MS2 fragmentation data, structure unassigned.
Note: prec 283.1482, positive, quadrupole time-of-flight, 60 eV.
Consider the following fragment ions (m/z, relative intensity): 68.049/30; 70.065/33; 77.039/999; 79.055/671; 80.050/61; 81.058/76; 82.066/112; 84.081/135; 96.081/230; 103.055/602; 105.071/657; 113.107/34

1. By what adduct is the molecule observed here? [M+H]+
2. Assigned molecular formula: C14H22N2O2S
3. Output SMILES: CCc1ccccc1S(=O)(=O)N1CC(CN(C)C)C1
